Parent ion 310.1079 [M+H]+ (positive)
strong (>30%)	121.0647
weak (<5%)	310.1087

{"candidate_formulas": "C13H18F3NO2S (-1.3 ppm), C18H15NO4 (+1.7 ppm), C6H18F3N7S2 (-3.5 ppm); 21 CHNOPSFCl formulas within 5 ppm", "formula": "C18H15NO4", "fragments": "121.0647 C8H9O+", "rdbe": "12", "class": "Organoheterocyclic compounds > Quinolines and derivatives > 1-benzylquinolines", "name": "BQCA", "smiles": "COc1ccc(Cn2cc(C(=O)O)c(=O)c3ccccc32)cc1", "instrument": "Orbitrap ID-X", "collision_energy": "15% (normalized)"}
